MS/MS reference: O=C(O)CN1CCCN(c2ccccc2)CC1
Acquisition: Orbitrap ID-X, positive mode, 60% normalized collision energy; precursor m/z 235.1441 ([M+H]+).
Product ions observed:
42.034=12% "C2H4N+"; 56.049=47% "C3H6N+"; 58.065=28% "C3H8N+";
70.065=11% "C4H8N+"; 79.054=11% "C6H7+"; 88.075=24% "C4H10NO+";
95.049=10% "C6H7O+"; 102.055=12% "C4H8NO2+"; 106.065=100% "C7H8N+";
118.065=14% "C8H8N+"; 120.081=56% "C8H10N+"; 134.096=23% "C9H12N+"
